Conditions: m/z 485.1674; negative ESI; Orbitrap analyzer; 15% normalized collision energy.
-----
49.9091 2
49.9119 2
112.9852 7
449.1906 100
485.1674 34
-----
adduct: [M+Cl]-
formula: C21H25F3N6O2
precursor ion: C21H25ClF3N6O2-
fragments: 449.1906 C21H24F3N6O2-
class: Organoheterocyclic compounds > Pyridopyrimidines
name: Leniolisib
smiles: CCC(=O)N1CCC(Nc2ncnc3c2CN(c2cnc(OC)c(C(F)(F)F)c2)CC3)C1
